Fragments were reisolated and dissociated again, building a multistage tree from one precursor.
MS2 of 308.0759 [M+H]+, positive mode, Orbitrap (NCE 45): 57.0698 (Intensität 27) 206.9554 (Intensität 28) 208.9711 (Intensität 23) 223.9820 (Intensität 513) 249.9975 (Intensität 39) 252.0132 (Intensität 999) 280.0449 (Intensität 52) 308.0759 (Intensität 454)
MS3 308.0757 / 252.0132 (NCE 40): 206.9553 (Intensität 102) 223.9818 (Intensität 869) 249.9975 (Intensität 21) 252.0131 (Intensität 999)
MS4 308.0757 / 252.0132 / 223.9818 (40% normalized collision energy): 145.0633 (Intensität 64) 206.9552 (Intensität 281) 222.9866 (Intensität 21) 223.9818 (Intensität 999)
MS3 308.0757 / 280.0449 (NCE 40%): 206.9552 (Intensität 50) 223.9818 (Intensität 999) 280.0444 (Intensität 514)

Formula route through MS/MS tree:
C14H19BrN3+, minus C4H8 gives C10H11BrN3+, minus C2H4 gives C8H7BrN3+
C14H19BrN3+, minus C2H4 gives C12H15BrN3+
Q: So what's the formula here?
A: C14H18BrN3
Q: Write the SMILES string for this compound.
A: CCCCN(CC)c1ncnc2ccc(Br)cc12
Q: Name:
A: 6-bromo-N-butyl-N-ethylquinazolin-4-amine
